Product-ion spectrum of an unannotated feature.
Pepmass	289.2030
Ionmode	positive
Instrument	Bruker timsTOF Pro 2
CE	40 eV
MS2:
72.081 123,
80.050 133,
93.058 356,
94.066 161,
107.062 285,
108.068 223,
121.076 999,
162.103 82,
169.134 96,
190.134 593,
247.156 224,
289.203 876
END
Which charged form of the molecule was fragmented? [M+H]+. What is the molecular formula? C16H24N4O. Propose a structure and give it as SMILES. CC(C)N1CCC(N2CCN(c3ccncc3)CC2)C1=O. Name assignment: 1-(propan-2-yl)-3-[4-(pyridin-4-yl)piperazin-1-yl]pyrrolidin-2-one.
